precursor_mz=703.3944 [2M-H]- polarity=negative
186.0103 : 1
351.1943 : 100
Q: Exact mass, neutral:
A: 352.2012
Q: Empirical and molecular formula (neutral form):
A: C19H24N6O
Q: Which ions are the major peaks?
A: 351.1943 C19H23N6O-
Q: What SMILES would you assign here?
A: CN(C)c1nc(CN(C)C2CCN(c3ccc(C#N)cc3)C2)cc(=O)[nH]1
Q: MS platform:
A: Bruker timsTOF Pro 2
Q: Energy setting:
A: 20 eV
Q: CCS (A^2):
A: 256.2
